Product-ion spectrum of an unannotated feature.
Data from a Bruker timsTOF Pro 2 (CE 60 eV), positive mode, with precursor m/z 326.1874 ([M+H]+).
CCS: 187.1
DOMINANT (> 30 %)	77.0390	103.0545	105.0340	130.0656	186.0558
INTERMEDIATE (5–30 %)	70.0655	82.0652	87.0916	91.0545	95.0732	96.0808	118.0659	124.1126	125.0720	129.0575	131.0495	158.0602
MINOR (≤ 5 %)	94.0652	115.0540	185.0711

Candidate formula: C19H23N3O2. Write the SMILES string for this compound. c1ccccc1-c1cc(CC(=O)NC2CCN(CC3CC3)C2)no1.
